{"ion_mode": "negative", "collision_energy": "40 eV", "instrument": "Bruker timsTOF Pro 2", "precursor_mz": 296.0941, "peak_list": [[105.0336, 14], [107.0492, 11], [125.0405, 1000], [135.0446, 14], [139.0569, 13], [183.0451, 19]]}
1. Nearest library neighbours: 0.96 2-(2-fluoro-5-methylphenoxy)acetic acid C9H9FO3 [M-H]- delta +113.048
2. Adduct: [M-H]-
3. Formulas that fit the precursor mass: C14H16FNO5 (+0.4 ppm), C12H18F3NO2S (+1.2 ppm), C15H20FNS2 (-2.5 ppm), C12H24ClNOS2 (+8.7 ppm); 33 CHNOPSFCl formulas within 10 ppm
4. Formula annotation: C14H16FNO5
5. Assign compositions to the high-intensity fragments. 125.0405 C7H6FO-
6. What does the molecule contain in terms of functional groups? carboxylic acid, amide, benzene ring, morpholine, aryl fluoride
7. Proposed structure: Cc1ccc(F)c(OCC(=O)N2CCOCC2C(=O)O)c1
